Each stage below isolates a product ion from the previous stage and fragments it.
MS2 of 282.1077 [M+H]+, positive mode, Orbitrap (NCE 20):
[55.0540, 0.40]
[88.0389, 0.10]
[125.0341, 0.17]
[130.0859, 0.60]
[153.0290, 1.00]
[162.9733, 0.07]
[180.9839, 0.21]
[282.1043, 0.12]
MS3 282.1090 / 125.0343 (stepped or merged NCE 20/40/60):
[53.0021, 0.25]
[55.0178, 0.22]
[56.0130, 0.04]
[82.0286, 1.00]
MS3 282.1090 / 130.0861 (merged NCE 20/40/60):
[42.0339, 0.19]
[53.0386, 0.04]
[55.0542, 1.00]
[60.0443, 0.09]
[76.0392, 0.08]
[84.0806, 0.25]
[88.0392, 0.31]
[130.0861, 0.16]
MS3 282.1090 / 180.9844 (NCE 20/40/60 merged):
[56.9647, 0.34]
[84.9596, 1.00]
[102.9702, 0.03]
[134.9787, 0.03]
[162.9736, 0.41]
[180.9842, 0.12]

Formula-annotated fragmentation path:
C12H16N3O5+, minus C7H11NO3 gives C5H5N2O2+
C12H16N3O5+, minus C6H4N2O3 gives C6H12NO2+
Q: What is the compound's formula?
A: C12H15N3O5
Q: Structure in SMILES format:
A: C1CC1CN(CC(=O)O)C(=O)Cn1ccc(=O)[nH]c1=O
Q: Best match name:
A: 2-[N-(cyclopropylmethyl)-2-(2,4-dioxo-1,2,3,4-tetrahydropyrimidin-1-yl)acetamido]acetic acid
